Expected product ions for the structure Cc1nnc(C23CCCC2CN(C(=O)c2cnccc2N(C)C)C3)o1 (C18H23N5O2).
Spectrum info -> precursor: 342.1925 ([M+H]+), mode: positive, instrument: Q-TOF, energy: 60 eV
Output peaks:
# MZ	Int. [%]
151.087	9
149.072	100
133.077	16
121.077	96
119.061	11
106.053	13
105.047	8
104.050	4
94.066	41
93.053	18
92.051	18
80.050	6
79.043	5
78.035	15
77.039	3
